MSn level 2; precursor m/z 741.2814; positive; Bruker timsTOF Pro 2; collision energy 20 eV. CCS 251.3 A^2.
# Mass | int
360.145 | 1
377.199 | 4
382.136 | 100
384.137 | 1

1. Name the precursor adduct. [2M+Na]+
2. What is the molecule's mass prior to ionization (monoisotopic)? 359.1457
3. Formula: C16H20F3N3O3
